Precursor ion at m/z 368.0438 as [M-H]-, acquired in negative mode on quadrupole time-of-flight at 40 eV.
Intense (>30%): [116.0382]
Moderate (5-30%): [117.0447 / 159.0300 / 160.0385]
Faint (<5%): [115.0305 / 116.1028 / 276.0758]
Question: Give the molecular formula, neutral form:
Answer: C14H10F3N5O2S
Question: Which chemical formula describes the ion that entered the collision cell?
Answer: C14H9F3N5O2S-
Question: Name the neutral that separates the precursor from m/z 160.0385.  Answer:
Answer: C7H4N4O2S
Question: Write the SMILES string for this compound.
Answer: O=S(=O)(Nc1cccc(C(F)(F)F)c1)c1cccc(-n2cnnn2)c1
